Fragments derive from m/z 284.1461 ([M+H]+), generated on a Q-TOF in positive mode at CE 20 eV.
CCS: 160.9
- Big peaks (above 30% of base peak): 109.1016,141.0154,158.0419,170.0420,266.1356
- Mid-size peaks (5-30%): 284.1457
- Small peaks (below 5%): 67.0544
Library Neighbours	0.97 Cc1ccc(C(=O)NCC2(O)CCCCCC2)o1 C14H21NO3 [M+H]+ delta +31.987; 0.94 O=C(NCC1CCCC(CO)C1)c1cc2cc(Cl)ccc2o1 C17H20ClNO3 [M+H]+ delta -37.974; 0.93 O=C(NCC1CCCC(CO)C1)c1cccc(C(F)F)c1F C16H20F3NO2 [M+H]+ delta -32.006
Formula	C15H19F2NO2
Neutral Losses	H2O (water) to 266.1356
Smiles	CC1(CNC(=O)c2cccc(F)c2F)CCCCC1O
